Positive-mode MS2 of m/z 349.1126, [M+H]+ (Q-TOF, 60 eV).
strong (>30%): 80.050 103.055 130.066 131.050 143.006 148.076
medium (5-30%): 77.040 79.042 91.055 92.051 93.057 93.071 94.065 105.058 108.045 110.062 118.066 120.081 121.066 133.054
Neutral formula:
C18H18ClFN2O2
Candidate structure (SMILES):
CN(C(=O)Cc1c(F)cccc1Cl)C1CCOC1c1cccnc1
